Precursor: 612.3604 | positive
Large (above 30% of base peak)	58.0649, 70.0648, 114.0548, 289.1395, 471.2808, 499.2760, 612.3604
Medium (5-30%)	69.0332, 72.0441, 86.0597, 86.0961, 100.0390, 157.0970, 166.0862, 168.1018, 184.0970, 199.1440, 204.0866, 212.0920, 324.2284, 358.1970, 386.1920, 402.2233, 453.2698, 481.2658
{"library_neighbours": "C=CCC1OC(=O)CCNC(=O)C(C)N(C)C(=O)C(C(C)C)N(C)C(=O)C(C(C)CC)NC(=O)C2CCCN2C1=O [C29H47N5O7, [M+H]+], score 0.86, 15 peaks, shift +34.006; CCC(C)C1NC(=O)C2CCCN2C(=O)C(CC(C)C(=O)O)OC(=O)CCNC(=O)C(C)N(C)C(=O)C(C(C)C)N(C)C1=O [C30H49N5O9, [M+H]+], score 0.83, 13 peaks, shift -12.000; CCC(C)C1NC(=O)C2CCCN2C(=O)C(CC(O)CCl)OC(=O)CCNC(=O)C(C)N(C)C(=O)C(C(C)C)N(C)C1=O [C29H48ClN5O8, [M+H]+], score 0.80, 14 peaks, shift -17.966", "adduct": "[M+H]+", "neutral_mass": "611.3530", "formula": "C29H49N5O9", "fragments": "86.0961 C5H12N+; 70.0648 C4H8N+", "class": "Organic acids and derivatives > Peptidomimetics > Depsipeptides", "smiles": "CC(C)C1C(=O)N(C)C(C)C(=O)NCCC(=O)OC(CC(O)CO)C(=O)N2CCCC2C(=O)NC(C(C)CC)C(=O)N1C", "name": "Destruxin Ed1", "main_family": "Clavicipitaceae", "instrument": "Orbitrap ID-X", "collision_energy": "merged NCE 20/30/60"}
